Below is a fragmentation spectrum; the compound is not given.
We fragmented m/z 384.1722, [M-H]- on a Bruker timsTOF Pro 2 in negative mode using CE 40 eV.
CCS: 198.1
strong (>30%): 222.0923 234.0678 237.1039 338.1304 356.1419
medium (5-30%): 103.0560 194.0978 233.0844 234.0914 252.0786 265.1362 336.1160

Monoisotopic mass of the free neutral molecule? 385.1790
Proposed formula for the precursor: C24H22N3O2-
Give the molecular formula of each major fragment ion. 356.1419 C22H18N3O2-; 338.1304 C22H16N3O-; 222.0923 C15H12NO-
Annotate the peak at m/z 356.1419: C22H18N3O2-
Determine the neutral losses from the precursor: C2H4 (ethylene) to 356.1419
Molecular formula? C24H23N3O2
Compute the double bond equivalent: 15
functional_groups: amide, benzene ring, pyridine
Propose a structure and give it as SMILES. O=C(Nc1ccccc1C(=O)NCc1cccnc1)c1ccc(C2CCC2)cc1
